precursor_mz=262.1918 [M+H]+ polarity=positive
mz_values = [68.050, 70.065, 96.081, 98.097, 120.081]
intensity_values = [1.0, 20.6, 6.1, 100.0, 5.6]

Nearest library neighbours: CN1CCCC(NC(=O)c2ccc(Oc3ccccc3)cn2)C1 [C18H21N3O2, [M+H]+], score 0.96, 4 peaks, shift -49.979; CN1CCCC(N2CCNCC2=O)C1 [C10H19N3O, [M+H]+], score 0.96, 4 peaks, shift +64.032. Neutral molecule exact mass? 261.1841. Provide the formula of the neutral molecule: C15H23N3O. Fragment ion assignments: 120.081 C8H10N+; 98.097 C6H12N+; 96.081 C6H10N+; 70.065 C4H8N+. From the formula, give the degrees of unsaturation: 6. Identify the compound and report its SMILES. N(Cc1ccc(C(=O)NC)cc1)CC1CCCN1C. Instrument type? Bruker timsTOF Pro 2. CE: 40 eV. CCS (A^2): 160.7.
